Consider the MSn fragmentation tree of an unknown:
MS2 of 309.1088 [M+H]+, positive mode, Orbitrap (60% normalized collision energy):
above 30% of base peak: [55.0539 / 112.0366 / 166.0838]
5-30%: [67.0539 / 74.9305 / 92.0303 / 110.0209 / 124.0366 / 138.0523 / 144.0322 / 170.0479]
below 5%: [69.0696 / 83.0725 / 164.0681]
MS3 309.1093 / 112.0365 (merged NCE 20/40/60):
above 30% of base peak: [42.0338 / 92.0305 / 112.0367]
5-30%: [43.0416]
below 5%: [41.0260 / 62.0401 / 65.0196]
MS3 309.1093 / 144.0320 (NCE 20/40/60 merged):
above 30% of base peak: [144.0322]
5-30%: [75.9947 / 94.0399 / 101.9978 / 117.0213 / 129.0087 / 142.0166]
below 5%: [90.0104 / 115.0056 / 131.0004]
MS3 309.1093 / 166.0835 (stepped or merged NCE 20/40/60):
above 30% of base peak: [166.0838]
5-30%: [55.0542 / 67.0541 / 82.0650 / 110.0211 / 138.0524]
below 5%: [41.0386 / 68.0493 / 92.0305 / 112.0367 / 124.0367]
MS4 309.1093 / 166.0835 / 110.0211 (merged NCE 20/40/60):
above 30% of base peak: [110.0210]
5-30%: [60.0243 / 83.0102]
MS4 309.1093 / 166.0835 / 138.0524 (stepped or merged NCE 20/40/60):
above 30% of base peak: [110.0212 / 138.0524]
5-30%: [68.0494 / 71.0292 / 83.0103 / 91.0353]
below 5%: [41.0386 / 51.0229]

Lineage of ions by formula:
C12H17ClF3N4+, minus C9H12ClN3 gives C3H5F3N+
C12H17ClF3N4+, minus C7H10F3N gives C5H7ClN3+
C12H17ClF3N4+, minus C5H6ClN3 gives C7H11F3N+, minus C4H8 gives C3H3F3N+
C12H17ClF3N4+, minus C5H6ClN3 gives C7H11F3N+, minus C2H4 gives C5H7F3N+
Q: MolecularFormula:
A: C12H16ClF3N4
Q: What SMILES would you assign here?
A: CN(c1ncc(Cl)cn1)C1CCN(CC(F)(F)F)CC1
